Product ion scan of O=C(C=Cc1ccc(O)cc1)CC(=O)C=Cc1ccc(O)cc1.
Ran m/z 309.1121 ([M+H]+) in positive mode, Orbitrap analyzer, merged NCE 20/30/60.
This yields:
Abundant (30-100%) | 119.049 [C8H7O+], 147.044 [C9H7O2+], 225.092
Less abundant (5-30%) | 91.054 [C7H7+], 107.049 [C7H7O+], 131.049 [C9H7O+], 309.113 [C19H17O4+]
Low abundance (0-5%) | 68.997 [C3HO2+], 121.065 [C8H9O+], 189.055 [C11H9O3+]
